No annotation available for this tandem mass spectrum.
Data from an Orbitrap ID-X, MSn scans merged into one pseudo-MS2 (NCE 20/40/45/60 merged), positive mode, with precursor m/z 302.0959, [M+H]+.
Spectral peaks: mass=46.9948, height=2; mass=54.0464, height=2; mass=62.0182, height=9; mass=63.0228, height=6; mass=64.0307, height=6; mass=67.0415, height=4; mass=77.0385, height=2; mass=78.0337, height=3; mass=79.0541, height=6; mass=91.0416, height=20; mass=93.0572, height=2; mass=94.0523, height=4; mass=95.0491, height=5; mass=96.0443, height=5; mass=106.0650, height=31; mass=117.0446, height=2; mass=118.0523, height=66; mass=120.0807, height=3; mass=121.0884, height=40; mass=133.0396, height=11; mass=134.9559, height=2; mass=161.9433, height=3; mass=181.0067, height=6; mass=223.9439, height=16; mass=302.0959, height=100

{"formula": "C15H15N3O2S", "smiles": "CCc1cccc(NS(=O)(=O)c2c[nH]c3ncccc23)c1"}
